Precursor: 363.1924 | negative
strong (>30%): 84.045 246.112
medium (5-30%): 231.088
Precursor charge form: [M-H]-. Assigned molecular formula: C19H28N2O5. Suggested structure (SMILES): COC(=O)CCCNC(=O)C(CC(C)C)NC(=O)c1ccc(OC)cc1. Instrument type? Orbitrap ID-X. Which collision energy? NCE 20.
